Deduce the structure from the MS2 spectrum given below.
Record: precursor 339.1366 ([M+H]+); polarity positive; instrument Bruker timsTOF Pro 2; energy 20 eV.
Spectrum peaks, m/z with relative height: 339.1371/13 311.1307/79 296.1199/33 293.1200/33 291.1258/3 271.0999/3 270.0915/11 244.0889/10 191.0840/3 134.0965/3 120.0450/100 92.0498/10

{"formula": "C17H15FN6O", "smiles": "Cc1ccc(C(=O)Nc2cc(-n3nnnc3C3CC3)ccc2F)cn1"}
